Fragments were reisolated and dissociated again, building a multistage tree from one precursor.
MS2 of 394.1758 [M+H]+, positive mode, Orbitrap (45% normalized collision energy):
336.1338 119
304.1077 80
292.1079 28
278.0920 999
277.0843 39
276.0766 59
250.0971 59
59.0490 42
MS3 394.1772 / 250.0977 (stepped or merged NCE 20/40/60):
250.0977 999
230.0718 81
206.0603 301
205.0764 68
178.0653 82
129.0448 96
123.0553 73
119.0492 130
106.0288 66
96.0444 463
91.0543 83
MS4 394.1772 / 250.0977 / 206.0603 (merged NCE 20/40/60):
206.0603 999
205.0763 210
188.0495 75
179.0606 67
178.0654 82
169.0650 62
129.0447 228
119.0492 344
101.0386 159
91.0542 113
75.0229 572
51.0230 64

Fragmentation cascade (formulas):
C22H24N3O4+, minus C7H12O3 gives C15H12N3O+, minus CH4N2 gives C14H8NO+
Q: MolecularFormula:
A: C22H23N3O4
Q: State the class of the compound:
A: Diazanaphthalenes / Benzodiazines
Q: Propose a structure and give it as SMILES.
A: c1nc(Nc2cccc(C#C)c2)c2cc(OCCOC)c(OCCOC)cc2n1
Q: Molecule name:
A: Erlotinib
